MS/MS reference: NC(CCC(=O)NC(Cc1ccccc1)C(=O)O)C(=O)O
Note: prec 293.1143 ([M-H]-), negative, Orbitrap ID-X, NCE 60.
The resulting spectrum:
strong (>30%): 147.0447 128.0345 72.0087
medium (5-30%): 164.0713 91.0550 41.9982
